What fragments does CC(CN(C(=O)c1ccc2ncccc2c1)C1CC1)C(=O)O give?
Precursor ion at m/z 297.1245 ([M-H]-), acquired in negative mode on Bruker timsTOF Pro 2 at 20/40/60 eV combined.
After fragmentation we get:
[{82.0291, 4} / {128.0495, 13} / {142.0654, 4} / {154.0674, 2} / {158.0614, 14} / {182.0610, 3} / {184.0764, 9} / {193.0800, 3} / {211.0882, 100} / {297.1234, 8}]
